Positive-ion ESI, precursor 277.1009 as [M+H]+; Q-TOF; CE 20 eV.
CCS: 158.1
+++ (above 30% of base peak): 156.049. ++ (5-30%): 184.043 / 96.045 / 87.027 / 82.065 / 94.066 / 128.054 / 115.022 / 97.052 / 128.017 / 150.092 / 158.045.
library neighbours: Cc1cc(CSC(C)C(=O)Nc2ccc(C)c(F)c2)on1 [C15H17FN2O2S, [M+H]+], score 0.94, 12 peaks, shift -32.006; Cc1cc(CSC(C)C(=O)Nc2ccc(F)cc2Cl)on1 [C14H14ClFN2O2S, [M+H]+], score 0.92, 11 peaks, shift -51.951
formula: C14H16N2O2S
groups: amide; thioether; benzene ring
smiles: Cc1cc(CSC(C)C(=O)Nc2ccccc2)on1
name: 2-{[(3-methyl-1,2-oxazol-5-yl)methyl]sulfanyl}-N-phenylpropanamide
